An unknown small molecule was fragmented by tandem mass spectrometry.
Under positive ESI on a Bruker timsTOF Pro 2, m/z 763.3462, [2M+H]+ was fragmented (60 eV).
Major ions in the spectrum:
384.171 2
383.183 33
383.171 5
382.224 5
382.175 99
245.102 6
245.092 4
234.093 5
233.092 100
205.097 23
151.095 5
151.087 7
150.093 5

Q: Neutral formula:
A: C21H23N3O4
Q: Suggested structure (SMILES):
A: N1(c2ccc(OCC)cc2)CC(C(=O)Nc2cnc3c(c2)COCC3)CC1=O
